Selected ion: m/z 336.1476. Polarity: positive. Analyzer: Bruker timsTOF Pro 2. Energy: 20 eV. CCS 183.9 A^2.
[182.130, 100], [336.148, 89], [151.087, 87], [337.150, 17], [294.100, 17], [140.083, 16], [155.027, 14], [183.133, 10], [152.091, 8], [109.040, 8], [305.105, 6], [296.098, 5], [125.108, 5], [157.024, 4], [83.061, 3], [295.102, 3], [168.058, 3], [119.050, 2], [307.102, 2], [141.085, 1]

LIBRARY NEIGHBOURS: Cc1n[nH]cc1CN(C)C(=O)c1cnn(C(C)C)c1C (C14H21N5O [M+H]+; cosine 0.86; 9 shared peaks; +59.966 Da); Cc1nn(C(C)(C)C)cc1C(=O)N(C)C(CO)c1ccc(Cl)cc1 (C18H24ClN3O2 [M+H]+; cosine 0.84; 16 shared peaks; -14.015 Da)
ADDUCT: [M+H]+
FORMULA: C17H22ClN3O2
FRAGMENTS: 294.100 C14H17ClN3O2+, 182.130 C9H16N3O+, 151.087 C8H11N2O+
SMILES: Cc1nn(C(C)C)cc1C(=O)N(C)C(CO)c1ccc(Cl)cc1
